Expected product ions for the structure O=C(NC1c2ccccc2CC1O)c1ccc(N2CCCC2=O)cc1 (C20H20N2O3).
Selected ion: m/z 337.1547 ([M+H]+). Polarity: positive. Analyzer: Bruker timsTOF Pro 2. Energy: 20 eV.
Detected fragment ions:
133.0651 156 C9H9O+
161.0463 105 C9H7NO2+
162.0921 33 C10H12NO+
188.0715 999 C11H10NO2+
204.0888 57 C11H12N2O2+
205.0978 972 C11H13N2O2+
232.0839 70 C12H12N2O3+
320.1292 67 C20H18NO3+
Ion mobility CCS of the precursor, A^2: 186.3
